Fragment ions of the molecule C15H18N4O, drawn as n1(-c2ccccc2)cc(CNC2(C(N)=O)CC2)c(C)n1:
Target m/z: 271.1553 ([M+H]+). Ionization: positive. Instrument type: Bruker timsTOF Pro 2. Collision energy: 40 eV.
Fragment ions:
77.040  0.093
91.055  0.089
104.049  0.044
119.059  0.032
128.051  0.054
130.066  0.514
131.074  0.042
143.062  0.035
143.072  0.046
144.080  0.113
155.060  0.030
156.070  0.044
157.074  0.047
159.094  0.068
170.085  0.034
171.092  1.000
210.093  0.030
Ion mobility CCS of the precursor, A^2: 163.5
